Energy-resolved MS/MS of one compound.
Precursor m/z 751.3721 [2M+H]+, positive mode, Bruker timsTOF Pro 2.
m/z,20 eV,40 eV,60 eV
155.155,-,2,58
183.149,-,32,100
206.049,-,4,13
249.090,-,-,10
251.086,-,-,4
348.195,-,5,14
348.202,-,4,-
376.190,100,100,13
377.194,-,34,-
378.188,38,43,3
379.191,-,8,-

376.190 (C19H27ClN5O+) dominates at low energy and 183.149 (C10H19N2O+) at high energy.
FORMULA	C19H26ClN5O
SMILES	CC(C)CN1CCN(Cc2nnc(-c3ccc(Cl)cc3)n2C)C(C)C1=O
NAME	4-{[5-(4-chlorophenyl)-4-methyl-4H-1,2,4-triazol-3-yl]methyl}-3-methyl-1-(2-methylpropyl)piperazin-2-one
